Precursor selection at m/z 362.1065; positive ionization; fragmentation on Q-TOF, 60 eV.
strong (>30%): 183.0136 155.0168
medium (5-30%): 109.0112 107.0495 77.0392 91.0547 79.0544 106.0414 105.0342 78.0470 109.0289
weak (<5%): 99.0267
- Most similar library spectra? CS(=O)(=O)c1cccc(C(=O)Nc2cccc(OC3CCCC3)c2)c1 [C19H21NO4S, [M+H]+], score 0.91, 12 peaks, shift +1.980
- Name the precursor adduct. [M+H]+
- Formula: C18H19NO5S
- List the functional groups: ester, amide, sulfone, methoxy, benzene ring
- Assigned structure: COC(=O)C(Cc1ccccc1)NC(=O)c1cccc(S(C)(=O)=O)c1
